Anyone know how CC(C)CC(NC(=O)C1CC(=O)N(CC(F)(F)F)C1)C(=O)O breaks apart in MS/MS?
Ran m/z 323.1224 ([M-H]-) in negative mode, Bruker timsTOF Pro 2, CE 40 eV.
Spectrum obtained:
30-100%: m/z 180.102,168.103 [C9H14NO2-],140.108 [C8H14NO-],130.087 [C6H12NO2-]
5-30%: m/z 174.037 [C7H6F2NO2-],154.124 [C9H16NO-],103.994 [C3F2NO-]
0-5%: m/z 219.114 [C12H15N2O2-],166.087 [C9H12NO2-],154.031 [C7H5FNO2-],140.071 [C7H10NO2-],124.019,124.002 [C3HF3NO-],109.016 [C5H3NO2-],98.025 [C4H4NO2-],82.064 [C5H8N-]
CCS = 179.9
